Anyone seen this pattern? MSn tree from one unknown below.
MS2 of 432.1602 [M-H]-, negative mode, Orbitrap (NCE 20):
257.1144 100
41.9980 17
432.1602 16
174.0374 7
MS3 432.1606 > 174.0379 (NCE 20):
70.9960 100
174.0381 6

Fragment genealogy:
C22H22N7OS- -(C12H14N6O)-> C10H8NS-
Q: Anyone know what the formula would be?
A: C22H23N7OS
Q: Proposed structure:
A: Cc1cc(C)n(-c2cc(NCCNC(=O)c3sc(-c4ccccc4)nc3C)ncn2)n1
